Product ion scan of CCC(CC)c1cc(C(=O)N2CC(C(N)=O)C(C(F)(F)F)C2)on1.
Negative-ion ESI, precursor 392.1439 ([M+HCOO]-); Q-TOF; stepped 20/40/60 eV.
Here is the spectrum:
m/z 92.013 : 6.0; 121.040 : 2.8; 122.024 : 3.3; 132.026 : 2.8; 144.026 : 2.4; 181.098 : 48.8; 243.114 : 3.6; 283.126 : 2.4; 286.120 : 100.0; 303.133 : 2.8; 306.126 : 25.3; 326.133 : 83.7; 346.138 : 10.2
CCS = 184.5
